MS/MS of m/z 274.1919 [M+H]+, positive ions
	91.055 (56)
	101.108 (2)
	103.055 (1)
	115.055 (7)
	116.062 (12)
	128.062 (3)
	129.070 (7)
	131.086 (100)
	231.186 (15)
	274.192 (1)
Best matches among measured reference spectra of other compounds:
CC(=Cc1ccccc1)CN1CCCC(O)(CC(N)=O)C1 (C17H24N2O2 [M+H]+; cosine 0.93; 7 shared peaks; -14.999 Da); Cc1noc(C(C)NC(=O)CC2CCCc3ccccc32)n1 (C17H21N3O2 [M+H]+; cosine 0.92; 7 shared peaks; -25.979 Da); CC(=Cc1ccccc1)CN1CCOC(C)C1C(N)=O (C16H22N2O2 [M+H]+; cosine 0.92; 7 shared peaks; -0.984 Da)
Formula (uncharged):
C16H23N3O
Which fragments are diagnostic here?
91.055 = benzyl/tropylium
Identify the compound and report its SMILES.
CC(=Cc1ccccc1)CN1CCCN(C(N)=O)CC1
MS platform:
Bruker timsTOF Pro 2
CE:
20/40/60 eV combined
Collision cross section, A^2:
168.6
